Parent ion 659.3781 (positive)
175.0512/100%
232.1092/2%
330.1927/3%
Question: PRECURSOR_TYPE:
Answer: [2M+H]+
Question: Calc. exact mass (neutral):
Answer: 329.1852
Question: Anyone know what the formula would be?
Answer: C17H23N5O2
Question: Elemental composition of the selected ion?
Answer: C34H47N10O4+
Question: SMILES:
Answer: C1CC1N(C(=O)c1ccc(OC)c(-n2cnnn2)c1)C(C)C(C)C
Question: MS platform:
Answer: Bruker timsTOF Pro 2
Question: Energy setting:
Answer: 40 eV
Question: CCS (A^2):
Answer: 252.9
